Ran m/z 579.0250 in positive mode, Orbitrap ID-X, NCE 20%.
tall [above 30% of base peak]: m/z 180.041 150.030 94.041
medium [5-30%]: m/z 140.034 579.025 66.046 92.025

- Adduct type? [M]+
- Formula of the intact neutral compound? C20H15N6O11S2+
- Which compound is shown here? WST-8
- Compound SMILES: COc1cc([N+](=O)[O-])ccc1-[n+]1nc(-c2ccc(S(=O)(=O)O)cc2S(=O)(=O)O)nn1-c1ccc([N+](=O)[O-])cc1
